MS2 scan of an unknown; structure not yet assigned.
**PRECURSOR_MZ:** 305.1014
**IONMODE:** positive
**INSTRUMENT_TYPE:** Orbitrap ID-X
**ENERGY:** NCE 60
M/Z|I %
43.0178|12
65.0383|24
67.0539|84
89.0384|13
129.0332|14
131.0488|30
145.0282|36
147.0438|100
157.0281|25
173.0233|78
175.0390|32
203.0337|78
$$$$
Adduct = [M+H]+
Neutral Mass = 304.0947
Precursor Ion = C16H17O6+
Formula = C16H16O6
Class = Phenylpropanoids and polyketides > Coumarins and derivatives > Furanocoumarins
Name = Heraclenol
Smiles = CC(C)(O)C(O)COc1c2occc2cc2ccc(=O)oc12
